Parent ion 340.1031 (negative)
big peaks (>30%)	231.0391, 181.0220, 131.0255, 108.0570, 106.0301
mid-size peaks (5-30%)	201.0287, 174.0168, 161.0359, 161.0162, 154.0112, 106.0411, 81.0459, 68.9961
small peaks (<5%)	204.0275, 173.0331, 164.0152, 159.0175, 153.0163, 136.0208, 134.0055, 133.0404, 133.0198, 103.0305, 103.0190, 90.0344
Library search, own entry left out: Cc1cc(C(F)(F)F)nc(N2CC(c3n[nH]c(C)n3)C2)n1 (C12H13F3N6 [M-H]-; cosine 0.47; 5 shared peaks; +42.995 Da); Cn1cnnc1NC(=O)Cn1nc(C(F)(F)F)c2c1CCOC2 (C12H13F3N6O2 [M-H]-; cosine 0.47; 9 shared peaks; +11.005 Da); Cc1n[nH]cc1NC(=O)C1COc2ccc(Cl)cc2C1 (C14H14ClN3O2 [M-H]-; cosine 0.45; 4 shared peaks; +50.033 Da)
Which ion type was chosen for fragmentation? [M-H]-
Q: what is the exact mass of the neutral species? 341.1100
Give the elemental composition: C14H14F3N5O2
Which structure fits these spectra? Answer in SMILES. O=C(Cn1nc(C(F)(F)F)c2c1CCOC2)N1CCn2nccc21
Instrument: Bruker timsTOF Pro 2
CE: 40 eV
CCS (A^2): 176.2
